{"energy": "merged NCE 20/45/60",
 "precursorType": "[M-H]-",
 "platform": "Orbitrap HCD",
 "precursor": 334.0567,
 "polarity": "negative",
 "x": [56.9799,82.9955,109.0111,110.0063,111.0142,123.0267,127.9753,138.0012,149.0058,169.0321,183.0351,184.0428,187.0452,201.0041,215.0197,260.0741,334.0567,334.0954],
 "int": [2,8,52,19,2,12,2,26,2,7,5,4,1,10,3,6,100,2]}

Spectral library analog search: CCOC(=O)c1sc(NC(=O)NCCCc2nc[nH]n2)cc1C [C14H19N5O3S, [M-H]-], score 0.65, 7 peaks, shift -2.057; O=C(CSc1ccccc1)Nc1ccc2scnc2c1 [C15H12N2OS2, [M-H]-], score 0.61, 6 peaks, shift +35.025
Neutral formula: C16H17NO3S2
Assign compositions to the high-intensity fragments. 184.0428 C8H10NO2S-, 183.0351 C8H9NO2S-, 169.0321 C8H9O2S-, 138.0012 C6H4NOS-, 123.0267 C7H7S-, 110.0063 C5H4NS-, 109.0111 C6H5S-
Elucidated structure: CCOC(=O)c1sc(NC(=O)CSc2ccccc2)cc1C
